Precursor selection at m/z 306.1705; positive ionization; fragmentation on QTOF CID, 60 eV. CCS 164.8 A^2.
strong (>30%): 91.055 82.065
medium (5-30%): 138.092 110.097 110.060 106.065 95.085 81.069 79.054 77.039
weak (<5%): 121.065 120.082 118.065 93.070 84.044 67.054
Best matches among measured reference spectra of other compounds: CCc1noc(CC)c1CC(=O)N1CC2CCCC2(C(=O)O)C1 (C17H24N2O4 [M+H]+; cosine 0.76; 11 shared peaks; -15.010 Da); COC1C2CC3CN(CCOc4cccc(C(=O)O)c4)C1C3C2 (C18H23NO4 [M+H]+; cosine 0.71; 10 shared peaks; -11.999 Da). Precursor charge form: [M+H]+. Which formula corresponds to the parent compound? C17H23NO4. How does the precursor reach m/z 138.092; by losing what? C9H12O3. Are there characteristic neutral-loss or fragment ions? 91.055 = benzyl/tropylium, 77.039 = phenyl. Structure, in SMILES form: c1cccc(C(OC)C(=O)N2CCCCC2CCC(=O)O)c1.
